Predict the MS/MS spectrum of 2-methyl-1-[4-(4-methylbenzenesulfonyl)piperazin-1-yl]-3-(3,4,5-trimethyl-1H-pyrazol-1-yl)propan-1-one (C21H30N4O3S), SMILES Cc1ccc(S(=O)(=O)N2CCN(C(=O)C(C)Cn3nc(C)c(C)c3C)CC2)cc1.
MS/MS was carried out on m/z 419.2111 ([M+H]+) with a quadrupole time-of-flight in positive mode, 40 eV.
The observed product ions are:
m/z | abundance | Annotation
69.0338 | 95 | C4H5O+
123.0920 | 122 | C7H11N2+
155.0165 | 21 | C7H7O2S+
179.1185 | 999 | C10H15N2O+
309.1265 | 30 | C15H21N2O3S+
Ion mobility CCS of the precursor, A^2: 194.0
